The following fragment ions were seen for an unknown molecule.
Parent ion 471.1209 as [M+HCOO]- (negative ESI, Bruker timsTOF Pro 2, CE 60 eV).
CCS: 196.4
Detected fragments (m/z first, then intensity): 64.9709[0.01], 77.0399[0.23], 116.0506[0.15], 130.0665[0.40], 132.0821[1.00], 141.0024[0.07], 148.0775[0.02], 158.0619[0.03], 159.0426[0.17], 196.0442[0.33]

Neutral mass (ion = [M+HCOO]-): 471.1209 - 44.9982 = 426.1227 Da.
Accurate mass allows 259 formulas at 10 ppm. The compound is C20H21F3N2O3S (+0.5 ppm, 10 rings plus double bonds).
Product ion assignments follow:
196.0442 C9H10NO2S-, loss of C12H12F3NO3
159.0426 C8H6F3-, loss of C13H16N2O5S
132.0821 C9H10N-, loss of C12H12F3NO5S
130.0665 C9H8N-, loss of C12H14F3NO5S
116.0506 C8H6N-, loss of C13H16F3NO5S
77.0399 C6H5-, loss of C15H17F3N2O5S
Bond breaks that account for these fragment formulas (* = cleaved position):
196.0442 *N1CCS(=O)(=O)c2ccccc2C1
159.0426 *Cc1ccc(C(F)(F)F)cc1
132.0821 *NC(C)Cc1ccc(*)cc1
130.0665 *NC(C)Cc1ccc(*)cc1
Record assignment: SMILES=CC(Cc1ccc(C(F)(F)F)cc1)NC(=O)N1CCS(=O)(=O)c2ccccc2C1; formula=C20H21F3N2O3S
The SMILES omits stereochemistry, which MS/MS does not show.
